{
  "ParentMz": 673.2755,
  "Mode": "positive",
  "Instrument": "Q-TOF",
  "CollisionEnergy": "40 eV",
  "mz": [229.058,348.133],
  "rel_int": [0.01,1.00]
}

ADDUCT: [2M+Na]+
FORMULA: C18H19N3O3
PRECURSOR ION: C36H38N6NaO6+
FRAGMENTS: 348.133 C18H19N3NaO3+
SMILES: O=C(NCC(=O)N1CCc2ccccc21)c1noc2c1CCCC2
